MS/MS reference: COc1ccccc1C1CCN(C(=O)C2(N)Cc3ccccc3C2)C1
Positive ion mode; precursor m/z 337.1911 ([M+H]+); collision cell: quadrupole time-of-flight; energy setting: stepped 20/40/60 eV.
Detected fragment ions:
Peak m/z,RA,ion
91.0544,60,C7H7+
105.0701,28,C8H9+
115.0546,151,C9H7+
117.0575,173,C8H7N+
121.0652,50,C8H9O+
130.0670,51,C9H8N+
132.0812,999,C9H10N+
146.0729,31,C10H10O+
161.0968,123,C11H13O+
178.1234,629,C11H16NO+
204.1023,76,C12H14NO2+
337.1912,181,C21H25N2O2+
Ion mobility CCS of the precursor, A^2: 178.2
